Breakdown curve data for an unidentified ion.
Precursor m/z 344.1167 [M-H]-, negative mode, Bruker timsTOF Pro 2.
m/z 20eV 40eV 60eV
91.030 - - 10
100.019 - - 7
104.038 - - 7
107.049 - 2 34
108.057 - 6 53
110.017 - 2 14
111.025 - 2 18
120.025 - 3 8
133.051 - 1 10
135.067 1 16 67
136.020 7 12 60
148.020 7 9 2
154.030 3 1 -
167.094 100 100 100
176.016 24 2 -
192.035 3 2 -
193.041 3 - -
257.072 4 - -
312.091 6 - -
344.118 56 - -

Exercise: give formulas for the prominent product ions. 176.016 C9H3FNO2-; 167.094 C7H11N4O-; 136.020 C7H3FNO-; 135.067 C6H7N4-; 133.051 C6H5N4-; 108.057 C5H6N3-. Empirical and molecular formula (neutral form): C16H16FN5O3. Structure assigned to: 2-(5-fluoro-1,2-benzoxazol-3-yl)-1-[(3S,4S)-3-methoxy-4-(1H-1,2,3-triazol-4-yl)pyrrolidin-1-yl]ethan-1-one. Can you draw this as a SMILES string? n1oc2ccc(F)cc2c1CC(=O)N1CC(OC)C(c2c[nH]nn2)C1.
